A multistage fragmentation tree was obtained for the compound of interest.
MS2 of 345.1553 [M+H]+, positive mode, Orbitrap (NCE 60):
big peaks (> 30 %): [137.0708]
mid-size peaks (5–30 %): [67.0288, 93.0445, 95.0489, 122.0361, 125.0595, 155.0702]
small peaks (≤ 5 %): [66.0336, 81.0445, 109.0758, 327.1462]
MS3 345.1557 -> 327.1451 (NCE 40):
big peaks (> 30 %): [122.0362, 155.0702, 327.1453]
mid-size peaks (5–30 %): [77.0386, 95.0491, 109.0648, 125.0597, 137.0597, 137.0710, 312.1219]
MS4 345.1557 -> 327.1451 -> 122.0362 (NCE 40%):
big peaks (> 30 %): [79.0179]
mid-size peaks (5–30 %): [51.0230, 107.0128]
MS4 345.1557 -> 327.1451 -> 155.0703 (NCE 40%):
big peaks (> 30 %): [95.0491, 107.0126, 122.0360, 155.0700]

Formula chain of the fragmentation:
C17H21N4O4+ -(H2O)-> C17H19N4O3+ -(C10H13N4O)-> C7H6O2+
{"formula": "C17H20N4O4", "smiles": "COc1cc(NC(=O)c2cc(N3CCOCC3)ncn2)cc(OC)c1"}
